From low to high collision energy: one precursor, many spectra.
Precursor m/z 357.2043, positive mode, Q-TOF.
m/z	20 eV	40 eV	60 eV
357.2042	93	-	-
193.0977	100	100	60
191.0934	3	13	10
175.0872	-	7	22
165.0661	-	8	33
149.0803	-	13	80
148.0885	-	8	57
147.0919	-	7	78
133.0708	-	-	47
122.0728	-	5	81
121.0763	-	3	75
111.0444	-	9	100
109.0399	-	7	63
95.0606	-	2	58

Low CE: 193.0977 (C10H13N2O2+) most intense. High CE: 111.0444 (C6H7O2+) most intense.
Precursor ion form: [M+H]+
Major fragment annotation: 193.0977 C10H13N2O2+, 191.0934 C9H11N4O+, 175.0872 C10H11N2O+, 165.0661 C8H9N2O2+, 148.0885 C8H10N3+, 147.0919 C9H11N2+, 122.0728 C6H8N3+, 121.0763 C7H9N2+
MolecularFormula: C18H24N6O2
Can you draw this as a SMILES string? Cn1ccnc1C1OCCCC1C(=O)N1CCN(c2ncccn2)CC1
